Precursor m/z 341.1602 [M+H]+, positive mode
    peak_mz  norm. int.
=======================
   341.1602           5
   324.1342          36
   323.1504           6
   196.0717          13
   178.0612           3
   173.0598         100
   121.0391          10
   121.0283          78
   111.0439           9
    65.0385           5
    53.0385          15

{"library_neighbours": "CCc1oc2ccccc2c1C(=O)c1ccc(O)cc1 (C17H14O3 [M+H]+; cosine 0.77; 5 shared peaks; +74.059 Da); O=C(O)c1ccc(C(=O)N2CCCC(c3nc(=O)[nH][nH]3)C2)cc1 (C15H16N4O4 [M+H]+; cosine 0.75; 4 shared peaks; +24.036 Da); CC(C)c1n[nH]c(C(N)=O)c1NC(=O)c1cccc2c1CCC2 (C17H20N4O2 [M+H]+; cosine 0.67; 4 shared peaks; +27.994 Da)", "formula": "C18H20N4O3", "fragments": "324.1342 C18H18N3O3+; 173.0598 C11H9O2+; 121.0391 C6H5N2O+; 121.0283 C7H5O2+; 53.0385 C4H5+", "neutral_losses": "H3N (ammonia) to 324.1342", "groups": "amide; benzene ring; pyrazole; alkyne", "smiles": "C#CCCOc1ccc(C(=O)Nc2c(C(N)=O)n[nH]c2C(C)C)cc1", "instrument": "Orbitrap ID-X", "collision_energy": "merged NCE 15/20/30/60"}
